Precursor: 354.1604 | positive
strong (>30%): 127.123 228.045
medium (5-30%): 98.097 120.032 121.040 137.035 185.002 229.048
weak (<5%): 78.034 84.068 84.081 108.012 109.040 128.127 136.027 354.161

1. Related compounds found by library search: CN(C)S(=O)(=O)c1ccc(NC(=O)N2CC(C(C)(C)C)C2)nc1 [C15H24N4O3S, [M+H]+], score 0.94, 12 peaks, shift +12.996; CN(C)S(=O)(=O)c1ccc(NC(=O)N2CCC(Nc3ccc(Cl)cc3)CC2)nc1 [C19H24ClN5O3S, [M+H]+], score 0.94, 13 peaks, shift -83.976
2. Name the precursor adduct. [M+H]+
3. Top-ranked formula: C15H23N5O3S
4. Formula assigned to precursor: C15H24N5O3S+
5. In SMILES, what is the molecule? C1CN(C2CC2)CCN1C(=O)Nc1ccc(S(=O)(=O)N(C)C)cn1
6. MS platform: Bruker timsTOF Pro 2
7. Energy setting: 20/40/60 eV combined
8. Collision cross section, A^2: 192.1
